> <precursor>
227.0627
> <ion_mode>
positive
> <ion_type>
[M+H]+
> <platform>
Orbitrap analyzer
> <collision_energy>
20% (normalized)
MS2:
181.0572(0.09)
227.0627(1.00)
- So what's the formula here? C10H8F2N2O2
- Formula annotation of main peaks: 181.0572 C9H7F2N2+
- Suggested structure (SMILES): Cn1c(C(F)(F)C(=O)O)nc2ccccc21
